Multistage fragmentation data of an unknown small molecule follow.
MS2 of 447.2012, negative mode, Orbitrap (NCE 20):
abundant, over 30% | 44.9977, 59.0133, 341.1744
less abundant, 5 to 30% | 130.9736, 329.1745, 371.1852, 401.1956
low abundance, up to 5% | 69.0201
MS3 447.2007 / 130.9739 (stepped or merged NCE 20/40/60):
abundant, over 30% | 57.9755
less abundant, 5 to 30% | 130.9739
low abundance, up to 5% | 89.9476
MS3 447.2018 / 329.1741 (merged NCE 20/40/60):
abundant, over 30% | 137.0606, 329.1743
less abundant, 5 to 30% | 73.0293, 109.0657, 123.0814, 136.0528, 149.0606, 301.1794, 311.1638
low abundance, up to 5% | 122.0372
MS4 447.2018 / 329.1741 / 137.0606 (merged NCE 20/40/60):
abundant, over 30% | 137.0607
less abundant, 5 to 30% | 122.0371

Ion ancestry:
C24H31O8-, minus C4H6O4 gives C20H25O4-, minus C12H16O2 gives C8H9O2-
So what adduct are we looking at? [M+HCOO]-. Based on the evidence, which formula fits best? C23H30O6. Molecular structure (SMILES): CC(=O)OCC(=O)C1(O)CCC2C3CCC4=CC(=O)CCC4(C)C3C(=O)CC21C. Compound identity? Cortisone acetate.
